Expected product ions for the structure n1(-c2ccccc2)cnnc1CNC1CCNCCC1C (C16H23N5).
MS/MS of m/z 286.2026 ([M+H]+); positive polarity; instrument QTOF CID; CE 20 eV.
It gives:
30-100%:
110.0973 [C7H12N+], 112.1130 [C7H14N+], 141.1394 [C8H17N2+], 146.0723 [C8H8N3+], 286.2032 [C16H24N5+]
5-30%:
98.0975 [C6H12N+]
0-5%:
175.0982 [C9H11N4+]
